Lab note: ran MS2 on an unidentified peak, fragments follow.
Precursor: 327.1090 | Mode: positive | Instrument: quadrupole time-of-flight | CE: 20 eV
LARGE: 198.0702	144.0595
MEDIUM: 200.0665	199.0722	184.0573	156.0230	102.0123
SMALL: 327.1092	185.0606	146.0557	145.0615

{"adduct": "[M+H]+", "formula": "C14H16F2N4OS", "smiles": "CC(C)n1cnnc1SCCC(=O)Nc1cc(F)cc(F)c1"}
